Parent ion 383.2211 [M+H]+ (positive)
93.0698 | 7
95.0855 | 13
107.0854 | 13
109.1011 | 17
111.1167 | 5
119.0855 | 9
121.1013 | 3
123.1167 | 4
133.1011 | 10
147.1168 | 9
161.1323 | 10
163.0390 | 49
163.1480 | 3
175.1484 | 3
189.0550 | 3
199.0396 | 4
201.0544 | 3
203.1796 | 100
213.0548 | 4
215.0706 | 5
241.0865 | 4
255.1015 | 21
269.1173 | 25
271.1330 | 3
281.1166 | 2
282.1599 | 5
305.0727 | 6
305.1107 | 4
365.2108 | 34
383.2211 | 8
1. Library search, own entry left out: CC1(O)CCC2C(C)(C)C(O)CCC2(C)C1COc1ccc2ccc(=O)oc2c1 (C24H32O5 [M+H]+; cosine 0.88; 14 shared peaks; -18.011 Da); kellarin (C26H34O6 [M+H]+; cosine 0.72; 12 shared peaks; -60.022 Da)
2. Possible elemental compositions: C16H34N2O6S (+0.2 ppm), C14H28F2N6O4 (-0.5 ppm), C22H32F2OS (-1.0 ppm), C24H30O4 (-1.5 ppm); 28 CHNOPSFCl formulas within 5 ppm
3. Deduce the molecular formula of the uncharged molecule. C24H30O4
4. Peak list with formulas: 365.2108 C24H29O3+; 269.1173 C17H17O3+; 255.1015 C16H15O3+; 203.1796 C15H23+; 163.0390 C9H7O3+
5. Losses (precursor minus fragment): H2O (water) to 365.2108
6. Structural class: Phenylpropanoids and polyketides > Coumarins and derivatives
7. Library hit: (3'alpha,5'alpha,9'xi,10'beta)-O-(3-Hydroxy-7-drimen-11-yl)umbelliferone
8. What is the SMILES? CC1=CCC2C(C)(C)C(O)CCC2(C)C1COc1ccc2ccc(=O)oc2c1
9. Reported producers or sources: Ferula foetidissima, Ferula sumbul, Ferula sinaica, among others
10. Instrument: Orbitrap ID-X
11. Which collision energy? NCE 15%
